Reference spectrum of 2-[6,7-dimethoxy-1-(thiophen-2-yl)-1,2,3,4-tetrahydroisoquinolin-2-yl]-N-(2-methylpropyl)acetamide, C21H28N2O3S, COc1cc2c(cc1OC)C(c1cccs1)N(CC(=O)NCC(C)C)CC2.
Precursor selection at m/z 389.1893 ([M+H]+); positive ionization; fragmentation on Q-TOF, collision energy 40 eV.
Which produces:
86.0969 -- 45
97.0113 -- 100
143.1186 -- 30
161.0839 -- 15
165.0921 -- 13
175.0762 -- 63
176.0737 -- 49
190.0872 -- 33
191.0947 -- 54
192.1022 -- 56
204.1028 -- 52
211.0753 -- 11
225.0917 -- 44
226.0984 -- 34
228.0609 -- 45
247.0789 -- 11
259.0791 -- 45
288.1059 -- 14
292.1781 -- 23
305.1867 -- 27
